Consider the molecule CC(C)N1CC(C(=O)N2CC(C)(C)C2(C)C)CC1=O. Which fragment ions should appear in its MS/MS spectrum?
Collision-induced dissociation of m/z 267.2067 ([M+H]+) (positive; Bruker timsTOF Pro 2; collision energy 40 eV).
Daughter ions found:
<pre>
84.045, 100
94.030, 7
96.045, 2
112.040, 67
126.092, 10
140.072, 2
141.066, 8
154.087, 8
</pre>
